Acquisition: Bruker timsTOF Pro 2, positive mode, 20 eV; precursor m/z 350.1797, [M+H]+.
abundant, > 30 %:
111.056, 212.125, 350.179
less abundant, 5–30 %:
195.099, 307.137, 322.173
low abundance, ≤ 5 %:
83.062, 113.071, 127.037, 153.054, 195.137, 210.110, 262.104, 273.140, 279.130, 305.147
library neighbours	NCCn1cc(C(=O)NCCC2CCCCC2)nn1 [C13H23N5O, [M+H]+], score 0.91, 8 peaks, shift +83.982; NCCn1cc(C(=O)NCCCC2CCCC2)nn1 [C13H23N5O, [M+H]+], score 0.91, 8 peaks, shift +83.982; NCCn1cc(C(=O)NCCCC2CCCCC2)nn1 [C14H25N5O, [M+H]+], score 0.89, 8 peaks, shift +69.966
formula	C17H21F2N5O
fragments	307.137 C15H17F2N4O+; 212.125 C12H16F2N+; 195.099 C12H13F2+
groups	amide, primary amine, benzene ring, pyrrolidine, aryl fluoride
smiles	CC1(Cc2ccc(F)c(F)c2)CCCN1C(=O)c1cn(CCN)nn1
